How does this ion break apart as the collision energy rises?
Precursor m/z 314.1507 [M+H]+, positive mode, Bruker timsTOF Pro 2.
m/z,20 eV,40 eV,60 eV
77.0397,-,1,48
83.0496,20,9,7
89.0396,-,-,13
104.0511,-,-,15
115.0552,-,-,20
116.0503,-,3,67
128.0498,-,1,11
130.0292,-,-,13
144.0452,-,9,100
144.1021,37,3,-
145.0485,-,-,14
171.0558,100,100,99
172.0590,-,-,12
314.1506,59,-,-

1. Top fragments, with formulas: 171.0558 C10H7N2O+, 144.1021 C7H14NO2+, 128.0498 C9H6N+, 83.0496 C5H7O+, 77.0397 C6H5+
2. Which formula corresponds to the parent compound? C17H19N3O3
3. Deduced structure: O=C(c1c[nH]nc1-c1ccccc1)N1CCOC2(CCOC2)C1
